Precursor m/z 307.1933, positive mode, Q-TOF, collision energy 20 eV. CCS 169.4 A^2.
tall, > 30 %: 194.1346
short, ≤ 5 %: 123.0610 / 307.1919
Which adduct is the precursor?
[M+H]+
Monoisotopic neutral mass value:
306.1856
Formula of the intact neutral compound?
C16H23FN4O
Major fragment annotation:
194.1346 C12H17FN+
Give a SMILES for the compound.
c1ccc(F)cc1CCN(CCC)Cc1nc(N(C)C)no1
